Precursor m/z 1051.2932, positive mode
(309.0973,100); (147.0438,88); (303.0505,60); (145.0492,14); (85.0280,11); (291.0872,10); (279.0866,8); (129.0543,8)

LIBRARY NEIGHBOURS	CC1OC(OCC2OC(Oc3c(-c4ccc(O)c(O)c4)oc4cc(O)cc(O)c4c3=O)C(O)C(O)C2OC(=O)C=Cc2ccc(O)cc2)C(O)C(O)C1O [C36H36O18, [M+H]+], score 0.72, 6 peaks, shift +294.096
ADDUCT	[M+H]+
NEUTRAL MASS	1050.2852
FORMULA	C47H54O27
CLASS	Phenylpropanoids and polyketides > Flavonoids > Flavonoid glycosides
NP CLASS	Shikimates and Phenylpropanoids > Flavonoids
SMILES	CC1OC(OCC2OC(Oc3c(-c4ccc(O)c(O)c4)oc4cc(O)cc(O)c4c3=O)C(OC(=O)C=Cc3ccc(O)cc3)C(OC3OCC(O)C(O)C3O)C2O)C(O)C(OC2OC(CO)C(O)C(O)C2O)C1O
NAME	Camelliquercetiside A
INSTRUMENT	Orbitrap ID-X
COLLISION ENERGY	20% (normalized)
